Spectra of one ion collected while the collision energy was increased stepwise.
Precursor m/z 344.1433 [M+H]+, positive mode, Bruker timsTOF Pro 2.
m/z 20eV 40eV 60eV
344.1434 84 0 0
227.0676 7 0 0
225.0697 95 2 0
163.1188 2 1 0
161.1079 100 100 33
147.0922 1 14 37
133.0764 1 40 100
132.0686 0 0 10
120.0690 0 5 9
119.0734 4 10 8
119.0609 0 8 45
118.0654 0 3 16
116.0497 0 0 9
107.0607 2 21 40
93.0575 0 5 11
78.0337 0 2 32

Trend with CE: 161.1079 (C10H13N2+) dominant early, 133.0764 (C8H9N2+) dominant late.
Fragments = 161.1079 C10H13N2+; 147.0922 C9H11N2+; 133.0764 C8H9N2+; 132.0686 C8H8N2+; 119.0734 C8H9N+; 119.0609 C7H7N2+; 118.0654 C8H8N+; 107.0607 C6H7N2+
Formula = C18H21N3O2S
Smiles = O=S(=O)(C1CCCN(c2ccccn2)C1)N1CCc2ccccc21
